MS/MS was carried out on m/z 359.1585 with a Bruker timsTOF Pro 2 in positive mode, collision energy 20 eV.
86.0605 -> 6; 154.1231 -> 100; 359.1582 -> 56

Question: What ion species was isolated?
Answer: [M+H]+
Question: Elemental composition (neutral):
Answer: C17H21F3N2O3
Question: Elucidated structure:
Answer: N1(CC2CCC2)CCOCC1C(=O)Nc1cccc(OC(F)(F)F)c1
